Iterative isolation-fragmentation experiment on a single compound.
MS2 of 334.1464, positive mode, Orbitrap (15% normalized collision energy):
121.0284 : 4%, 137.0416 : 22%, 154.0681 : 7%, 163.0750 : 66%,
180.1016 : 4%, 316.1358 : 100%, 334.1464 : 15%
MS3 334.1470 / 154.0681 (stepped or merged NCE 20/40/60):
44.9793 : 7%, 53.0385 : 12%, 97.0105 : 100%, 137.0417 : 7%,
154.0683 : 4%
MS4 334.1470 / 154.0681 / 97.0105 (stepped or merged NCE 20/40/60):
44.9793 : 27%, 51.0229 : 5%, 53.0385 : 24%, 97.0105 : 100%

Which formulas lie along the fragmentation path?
C18H24NO3S+, minus C10H12O3 gives C8H12NS+, minus C3H7N gives C5H5S+
- Precursor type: [M+H]+
- Provide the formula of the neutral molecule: C18H23NO3S
- Name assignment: N-{2-hydroxy-2-[(thiophen-3-yl)methyl]propyl}-4-(propan-2-yloxy)benzamide
- What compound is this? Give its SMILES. CC(C)Oc1ccc(C(=O)NCC(C)(O)Cc2ccsc2)cc1
